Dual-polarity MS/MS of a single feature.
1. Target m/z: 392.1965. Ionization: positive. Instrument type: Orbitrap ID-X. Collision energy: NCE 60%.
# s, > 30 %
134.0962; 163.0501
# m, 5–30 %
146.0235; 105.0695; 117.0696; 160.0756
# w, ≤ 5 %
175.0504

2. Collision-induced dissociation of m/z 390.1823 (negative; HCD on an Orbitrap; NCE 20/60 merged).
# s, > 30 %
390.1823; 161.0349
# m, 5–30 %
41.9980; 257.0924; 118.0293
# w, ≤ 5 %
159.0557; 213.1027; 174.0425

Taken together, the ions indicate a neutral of 391.1892 from 392.1965 as [M+H]+, 391.1896 from 390.1823 as [M-H]-.
Based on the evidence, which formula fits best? C23H25N3O3
Fragment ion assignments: from the [M-H]- precursor, 257.0924 C14H13N2O3-, 161.0349 C8H5N2O2-, 159.0557 C9H7N2O-, 41.9980 CNO-
Connectivity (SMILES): O=C(CCCCCn1c(=O)[nH]c2ccccc2c1=O)N1CCc2ccccc2C1
